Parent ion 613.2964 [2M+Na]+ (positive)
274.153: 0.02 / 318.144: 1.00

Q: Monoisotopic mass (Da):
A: 295.1532
Q: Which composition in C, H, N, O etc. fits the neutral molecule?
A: C14H21N3O4
Q: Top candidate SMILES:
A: Cc1nn(CC(=O)N2CCOCC2CC2CCC2)c(=O)o1
Q: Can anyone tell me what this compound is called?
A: 3-{2-[3-(cyclobutylmethyl)morpholin-4-yl]-2-oxoethyl}-5-methyl-2,3-dihydro-1,3,4-oxadiazol-2-one
Q: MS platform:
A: Bruker timsTOF Pro 2
Q: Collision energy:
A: stepped 20/40/60 eV
Q: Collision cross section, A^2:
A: 246.4
